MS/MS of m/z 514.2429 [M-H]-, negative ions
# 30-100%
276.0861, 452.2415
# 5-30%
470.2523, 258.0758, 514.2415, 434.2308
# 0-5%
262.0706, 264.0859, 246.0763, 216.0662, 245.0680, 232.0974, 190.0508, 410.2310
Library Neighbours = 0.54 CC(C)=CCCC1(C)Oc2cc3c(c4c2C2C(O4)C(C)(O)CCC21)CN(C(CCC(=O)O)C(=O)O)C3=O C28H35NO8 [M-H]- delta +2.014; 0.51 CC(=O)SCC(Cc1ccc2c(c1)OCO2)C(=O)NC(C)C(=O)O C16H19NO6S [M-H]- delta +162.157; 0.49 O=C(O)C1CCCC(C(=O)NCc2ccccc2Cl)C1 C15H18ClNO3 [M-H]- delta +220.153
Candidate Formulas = C17H39ClN9O5P (+0.3 ppm), C23H37F4NO7 (-0.9 ppm), C28H37NO8 (-3.4 ppm), C24H48Cl2NO2PS (-3.6 ppm); 104 CHNOPSFCl formulas within 5 ppm
Formula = C28H37NO8
Fragments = 470.2523 C27H36NO6-; 452.2415 C27H34NO5-; 276.0861 C14H14NO5-
Neutral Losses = CO2 (carbon dioxide) to 470.2523
Smiles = CC(C)=CCCC(C)=CCCC1(C)Oc2c(c(O)cc3c2CN(C(CCC(=O)O)C(=O)O)C3=O)CC1O
Instrument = Orbitrap ID-X
Collision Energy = 30% (normalized)
